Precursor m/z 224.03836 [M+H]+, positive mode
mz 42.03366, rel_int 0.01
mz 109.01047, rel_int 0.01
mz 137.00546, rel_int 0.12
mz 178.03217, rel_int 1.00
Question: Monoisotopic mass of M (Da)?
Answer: 223.0303
Question: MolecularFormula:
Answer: C10H9NO3S
Question: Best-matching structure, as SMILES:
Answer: CC(C(=O)O)n1sc2ccccc2c1=O
Question: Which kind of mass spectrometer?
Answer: Orbitrap ID-X
Question: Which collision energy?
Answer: NCE 30%
